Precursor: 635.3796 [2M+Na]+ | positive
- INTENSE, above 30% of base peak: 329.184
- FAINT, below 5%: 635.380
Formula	C17H26N2O3
Rdbe	6
Instrument	Bruker timsTOF Pro 2
Collision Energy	stepped 20/40/60 eV
Ccs	244.0
